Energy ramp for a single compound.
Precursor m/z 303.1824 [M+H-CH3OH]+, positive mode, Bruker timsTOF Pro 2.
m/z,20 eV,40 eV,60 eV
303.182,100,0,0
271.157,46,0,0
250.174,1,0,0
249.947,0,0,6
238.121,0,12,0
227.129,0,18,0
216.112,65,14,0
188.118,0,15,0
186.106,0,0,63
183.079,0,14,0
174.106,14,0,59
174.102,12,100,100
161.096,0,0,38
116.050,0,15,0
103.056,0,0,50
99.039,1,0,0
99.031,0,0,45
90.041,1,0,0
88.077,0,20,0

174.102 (C10H12N3+) becomes the base peak at high energy, while 303.182 (C16H23N4O2+) holds that role at low energy.
Fragments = 271.157 C15H19N4O+, 227.129 C13H15N4+, 216.112 C12H14N3O+, 188.118 C11H14N3+, 174.102 C10H12N3+, 88.077 C4H10NO+
Formula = C17H26N4O3
Smiles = COC(OC)C(C)NC(=O)CCc1c(C)nc2cc(C)nn2c1C
Name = N-(1,1-dimethoxypropan-2-yl)-3-{2,5,7-trimethylpyrazolo[1,5-a]pyrimidin-6-yl}propanamide
